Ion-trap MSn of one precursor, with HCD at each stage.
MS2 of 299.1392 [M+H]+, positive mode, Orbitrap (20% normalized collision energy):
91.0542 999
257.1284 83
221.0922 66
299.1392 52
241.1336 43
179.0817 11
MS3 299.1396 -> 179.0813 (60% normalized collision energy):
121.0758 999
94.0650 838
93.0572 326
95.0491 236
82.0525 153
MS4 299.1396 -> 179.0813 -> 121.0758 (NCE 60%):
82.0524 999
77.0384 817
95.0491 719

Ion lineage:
C17H19N2O3+ -(C8H8O)-> C9H11N2O2+ -(C2H2O2)-> C7H9N2+
{"formula": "C17H18N2O3", "smiles": "CC(=O)Nc1ccc(NC(=O)COCc2ccccc2)cc1"}
